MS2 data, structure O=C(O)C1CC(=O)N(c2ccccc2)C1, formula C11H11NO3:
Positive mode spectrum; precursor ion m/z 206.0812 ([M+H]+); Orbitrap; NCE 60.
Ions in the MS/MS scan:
m/z	I(rel)
77.0382	6
78.0460	3
79.0538	18
93.0569	2
95.0488	17
104.0491	3
106.0647	100
117.0570	3
130.0648	2
